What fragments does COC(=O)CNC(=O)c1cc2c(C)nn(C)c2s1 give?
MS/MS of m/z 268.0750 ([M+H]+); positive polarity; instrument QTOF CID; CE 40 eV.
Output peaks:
```
119.0608	26
135.0147	44
136.0217	25
151.0333	64
152.0410	100
179.0282	87
191.0281	30
208.0547	66
```
CCS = 162.6
